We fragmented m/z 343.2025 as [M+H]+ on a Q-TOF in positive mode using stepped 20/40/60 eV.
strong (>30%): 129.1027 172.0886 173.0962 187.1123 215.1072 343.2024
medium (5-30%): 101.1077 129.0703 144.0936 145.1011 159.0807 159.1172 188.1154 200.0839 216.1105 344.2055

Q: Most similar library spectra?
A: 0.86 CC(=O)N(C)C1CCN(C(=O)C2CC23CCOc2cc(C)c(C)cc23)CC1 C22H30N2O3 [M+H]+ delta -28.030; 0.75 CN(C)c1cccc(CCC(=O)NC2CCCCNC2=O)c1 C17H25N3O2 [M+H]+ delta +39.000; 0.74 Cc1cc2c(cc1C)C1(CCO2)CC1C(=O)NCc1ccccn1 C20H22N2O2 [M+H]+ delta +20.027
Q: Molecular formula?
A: C20H26N2O3
Q: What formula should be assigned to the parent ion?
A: C20H27N2O3+
Q: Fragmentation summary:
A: 215.1072 C14H15O2+, 187.1123 C13H15O+, 173.0962 C12H13O+, 172.0886 C12H12O+, 129.1027 C6H13N2O+
Q: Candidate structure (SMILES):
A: Cc1cc2c(cc1C)C1(CCO2)CC1C(=O)N1CCCN(C)C(=O)C1
